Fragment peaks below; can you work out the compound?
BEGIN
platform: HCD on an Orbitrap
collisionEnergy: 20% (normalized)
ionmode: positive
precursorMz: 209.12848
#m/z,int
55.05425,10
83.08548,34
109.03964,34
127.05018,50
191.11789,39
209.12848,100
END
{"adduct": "[M+H]+", "formula": "C11H16N2O2", "groups": "carboxylic acid, pyrazole", "smiles": "Cc1cc(C(=O)O)nn1C1CCCCC1"}
